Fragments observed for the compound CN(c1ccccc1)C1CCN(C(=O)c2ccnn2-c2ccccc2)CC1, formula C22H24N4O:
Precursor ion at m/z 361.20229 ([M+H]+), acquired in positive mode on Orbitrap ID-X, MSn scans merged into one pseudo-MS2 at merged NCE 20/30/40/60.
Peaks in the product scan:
51.02294	6	C4H3+
63.02287	8	C5H3+
67.05415	6	C5H7+
77.03856	6	C6H5+
89.03852	31	C7H5+
93.05724	5	C6H7N+
95.04911	13	C6H7O+
108.08074	4	C7H10N+
116.04944	32	C8H6N+
120.08070	5	C8H10N+
130.02875	3
142.05256	9	C9H6N2+
144.04440	3
155.06031	5	C10H7N2+
156.06812	4
171.05538	100	C10H7N2O+
200.08182	7	C11H10N3O+
212.08193	22	C12H10N3O+
254.12884	27	C15H16N3O+
361.20187	6	C22H25N4O+
